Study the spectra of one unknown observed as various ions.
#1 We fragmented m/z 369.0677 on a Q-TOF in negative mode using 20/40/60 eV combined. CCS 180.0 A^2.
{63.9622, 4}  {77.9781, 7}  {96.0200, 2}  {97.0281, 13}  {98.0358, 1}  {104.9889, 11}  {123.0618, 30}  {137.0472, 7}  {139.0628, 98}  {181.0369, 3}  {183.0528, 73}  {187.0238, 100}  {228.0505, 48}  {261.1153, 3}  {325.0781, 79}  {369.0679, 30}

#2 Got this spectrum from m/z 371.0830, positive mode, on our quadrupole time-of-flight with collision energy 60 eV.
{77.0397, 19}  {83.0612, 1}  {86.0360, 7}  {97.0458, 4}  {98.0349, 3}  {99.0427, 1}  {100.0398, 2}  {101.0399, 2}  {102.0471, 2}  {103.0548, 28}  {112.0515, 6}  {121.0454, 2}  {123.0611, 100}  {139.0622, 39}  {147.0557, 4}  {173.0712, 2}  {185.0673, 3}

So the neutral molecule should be 370.0750 from 369.0677 as [M-H]-, 370.0757 from 371.0830 as [M+H]+.
{"formula": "C14H15FN4O5S", "fragments": "from the [M+H]+ precursor, 123.0611 C8H8F+; 103.0548 C8H7+; 98.0349 C3H4N3O+; 97.0458 C6H6F+; 86.0360 C2H4N3O+", "smiles": "Cc1ccc(CS(=O)(=O)N2Cc3n[nH]c(=O)n3CC2C(=O)O)cc1F"}
